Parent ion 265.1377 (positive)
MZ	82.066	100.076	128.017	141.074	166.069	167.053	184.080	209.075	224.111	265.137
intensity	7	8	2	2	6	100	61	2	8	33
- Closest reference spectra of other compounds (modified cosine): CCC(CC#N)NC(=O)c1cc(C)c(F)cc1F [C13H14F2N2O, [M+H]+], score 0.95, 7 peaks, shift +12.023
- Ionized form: [M+H]+
- So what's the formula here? C14H20N2OS
- The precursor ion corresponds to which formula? C14H21N2OS+
- Proposed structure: CCC(CC#N)NC(=O)c1ccc(C(C)(C)C)s1
- Which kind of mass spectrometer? Bruker timsTOF Pro 2
- CE: 20 eV
- Collision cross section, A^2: 167.8
